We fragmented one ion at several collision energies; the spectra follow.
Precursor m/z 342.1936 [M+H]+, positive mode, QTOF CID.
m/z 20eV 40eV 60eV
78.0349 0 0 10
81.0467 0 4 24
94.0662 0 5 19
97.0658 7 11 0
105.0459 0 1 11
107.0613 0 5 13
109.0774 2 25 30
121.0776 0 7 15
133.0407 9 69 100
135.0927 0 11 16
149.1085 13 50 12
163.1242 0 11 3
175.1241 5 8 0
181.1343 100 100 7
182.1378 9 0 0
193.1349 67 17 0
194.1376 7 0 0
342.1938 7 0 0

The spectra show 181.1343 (C10H17N2O+) as the strongest signal at low energy, with 133.0407 (C7H5N2O+) taking its place at high energy.
Fragments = 193.1349 C11H17N2O+, 181.1343 C10H17N2O+, 163.1242 C10H15N2+, 149.1085 C9H13N2+, 135.0927 C8H11N2+, 133.0407 C7H5N2O+, 121.0776 C7H9N2+, 109.0774 C6H9N2+
Formula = C18H23N5O2
Smiles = CCn1cc(C2OCCCC2CNC(=O)c2ccc(C#N)n2C)cn1
